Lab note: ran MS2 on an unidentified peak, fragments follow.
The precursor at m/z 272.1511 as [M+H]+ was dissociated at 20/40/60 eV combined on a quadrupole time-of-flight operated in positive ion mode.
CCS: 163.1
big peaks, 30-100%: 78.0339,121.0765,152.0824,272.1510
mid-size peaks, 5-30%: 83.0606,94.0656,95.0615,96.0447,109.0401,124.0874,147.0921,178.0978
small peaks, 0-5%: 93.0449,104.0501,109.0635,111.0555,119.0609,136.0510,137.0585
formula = C14H17N5O
groups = methoxy; aniline nitrogen; pyridine; piperazine; pyrimidine
smiles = COc1ccnc(N2CCN(c3ccccn3)CC2)n1
